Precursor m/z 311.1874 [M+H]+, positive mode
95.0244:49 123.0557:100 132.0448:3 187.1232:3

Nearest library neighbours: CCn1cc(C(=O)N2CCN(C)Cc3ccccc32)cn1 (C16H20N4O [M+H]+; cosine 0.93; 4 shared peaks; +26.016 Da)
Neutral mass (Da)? 310.1794
What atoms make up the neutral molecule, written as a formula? C18H22N4O
Which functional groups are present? amide; tertiary amine; benzene ring; pyrrolidine; pyrazole
Annotation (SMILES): n1cc(C(=O)N2CC3CCCN3Cc3ccccc32)cn1CC
Instrument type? Bruker timsTOF Pro 2
Energy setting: 40 eV
CCS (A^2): 173.1
